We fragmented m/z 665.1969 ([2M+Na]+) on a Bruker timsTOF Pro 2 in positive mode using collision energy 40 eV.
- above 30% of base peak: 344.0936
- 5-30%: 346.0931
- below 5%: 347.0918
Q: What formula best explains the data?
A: C16H19NO4S
Q: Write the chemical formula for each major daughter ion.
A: 344.0936 C16H19NNaO4S+
